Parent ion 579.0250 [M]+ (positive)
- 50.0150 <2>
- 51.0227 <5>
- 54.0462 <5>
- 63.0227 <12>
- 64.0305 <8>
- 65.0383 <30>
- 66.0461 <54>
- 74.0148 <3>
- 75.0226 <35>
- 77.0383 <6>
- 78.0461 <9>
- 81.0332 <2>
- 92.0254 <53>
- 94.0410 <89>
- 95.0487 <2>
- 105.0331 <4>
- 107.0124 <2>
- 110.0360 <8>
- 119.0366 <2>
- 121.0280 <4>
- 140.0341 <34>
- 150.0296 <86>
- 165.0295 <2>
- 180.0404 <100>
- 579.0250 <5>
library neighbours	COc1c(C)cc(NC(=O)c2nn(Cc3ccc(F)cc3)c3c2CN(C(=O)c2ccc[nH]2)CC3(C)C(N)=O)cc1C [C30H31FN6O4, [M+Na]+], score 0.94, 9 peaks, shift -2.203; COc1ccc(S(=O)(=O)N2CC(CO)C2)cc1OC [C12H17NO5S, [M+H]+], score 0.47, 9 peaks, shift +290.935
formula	C20H15N6O11S2+
precursor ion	C20H15N6O11S2+
fragments	140.0341 C6H6NO3+, 121.0280 C7H5O2+, 78.0461 C6H6+, 77.0383 C6H5+, 75.0226 C6H3+
diagnostic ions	77.0383 = phenyl
smiles	COc1cc([N+](=O)[O-])ccc1-[n+]1nc(-c2ccc(S(=O)(=O)O)cc2S(=O)(=O)O)nn1-c1ccc([N+](=O)[O-])cc1
name	WST-8
instrument	Orbitrap ID-X
collision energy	NCE 20/30/60 merged
